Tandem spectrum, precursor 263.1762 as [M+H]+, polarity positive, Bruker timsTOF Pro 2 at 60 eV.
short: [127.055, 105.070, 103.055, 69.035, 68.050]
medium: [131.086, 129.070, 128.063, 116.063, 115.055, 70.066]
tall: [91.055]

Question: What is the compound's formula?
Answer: C15H22N2O2
Question: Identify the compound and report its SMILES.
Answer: O=C(NCC(CCO)c1ccccc1)C1CCNC1
